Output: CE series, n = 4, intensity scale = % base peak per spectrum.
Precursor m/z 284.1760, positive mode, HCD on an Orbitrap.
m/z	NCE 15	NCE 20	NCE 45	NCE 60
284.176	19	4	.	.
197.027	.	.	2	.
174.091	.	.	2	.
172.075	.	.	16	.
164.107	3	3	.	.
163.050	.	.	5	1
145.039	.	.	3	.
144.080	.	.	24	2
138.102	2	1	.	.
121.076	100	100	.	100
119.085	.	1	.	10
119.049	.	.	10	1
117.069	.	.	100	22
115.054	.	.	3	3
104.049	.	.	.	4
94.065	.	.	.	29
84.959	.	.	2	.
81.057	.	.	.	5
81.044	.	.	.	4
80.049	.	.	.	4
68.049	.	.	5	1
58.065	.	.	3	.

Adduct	[M+H]+
Formula	C17H21N3O
Smiles	CCc1cccc(CC(=O)NC2CCCc3cn[nH]c32)c1
